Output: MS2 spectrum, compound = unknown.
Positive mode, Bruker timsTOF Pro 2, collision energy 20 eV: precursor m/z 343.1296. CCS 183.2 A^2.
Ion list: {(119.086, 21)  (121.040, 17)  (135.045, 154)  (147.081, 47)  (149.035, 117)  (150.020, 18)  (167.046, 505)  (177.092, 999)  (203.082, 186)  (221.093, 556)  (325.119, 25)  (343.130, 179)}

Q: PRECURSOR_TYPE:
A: [M+H]+
Q: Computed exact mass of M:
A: 342.1216
Q: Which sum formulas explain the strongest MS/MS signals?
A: 221.093 C11H13N2O3+, 203.082 C11H11N2O2+, 177.092 C11H13O2+, 167.046 C7H7N2O3+, 149.035 C7H5N2O2+
Q: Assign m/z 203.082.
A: C11H11N2O2+
Q: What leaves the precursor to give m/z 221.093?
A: C7H6O2
Q: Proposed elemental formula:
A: C18H18N2O5
Q: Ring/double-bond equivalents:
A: 11
Q: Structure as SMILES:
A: C1Oc2ccc(C(C)(C)CNC(=O)c3cccc(C(=O)O)n3)cc2O1
